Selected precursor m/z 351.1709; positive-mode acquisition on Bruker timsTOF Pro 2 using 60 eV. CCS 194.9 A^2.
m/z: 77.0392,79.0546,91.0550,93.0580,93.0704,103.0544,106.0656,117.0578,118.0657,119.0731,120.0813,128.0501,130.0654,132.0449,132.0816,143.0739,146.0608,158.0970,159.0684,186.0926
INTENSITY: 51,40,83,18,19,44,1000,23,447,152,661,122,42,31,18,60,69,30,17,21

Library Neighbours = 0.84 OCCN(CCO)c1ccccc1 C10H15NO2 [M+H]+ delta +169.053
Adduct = [M+H]+
Formula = C21H22N2O3
Groups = amide; benzene ring
Smiles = C(C(=O)N1CCc2ccccc21)c1ccc(NC(=O)C2CCOC2)cc1
Name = N-{4-[2-(2,3-dihydro-1H-indol-1-yl)-2-oxoethyl]phenyl}oxolane-3-carboxamide
